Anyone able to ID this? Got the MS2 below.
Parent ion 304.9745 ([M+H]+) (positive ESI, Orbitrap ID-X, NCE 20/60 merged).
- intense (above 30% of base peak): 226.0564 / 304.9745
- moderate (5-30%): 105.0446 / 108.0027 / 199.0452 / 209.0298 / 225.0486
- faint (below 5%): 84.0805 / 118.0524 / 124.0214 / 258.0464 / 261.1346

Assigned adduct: [M+H]+. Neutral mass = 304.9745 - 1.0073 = 303.9672 Da.
Allowing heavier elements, C13H9BrN2S fits at +0.8 ppm (RDBE 10).
Given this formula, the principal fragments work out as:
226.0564 C13H10N2S+, loss of a bromine radical (Br)
225.0486 C13H9N2S+, loss of hydrogen bromide (BrH)
209.0298 C13H7NS+, loss of BrH3N
Candidate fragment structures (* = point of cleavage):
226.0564 *c1ccc2nc(-c3ccc(N)cc3)sc2c1
225.0486 *c1ccc2nc(-c3ccc(N)cc3)sc2c1
209.0298 *c1ccc(-c2nc3ccc(*)cc3s2)cc1
Assigned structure Nc1ccc(-c2nc3ccc(Br)cc3s2)cc1; molecular formula C13H9BrN2S.
How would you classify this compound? Organoheterocyclic compounds / Benzothiazoles
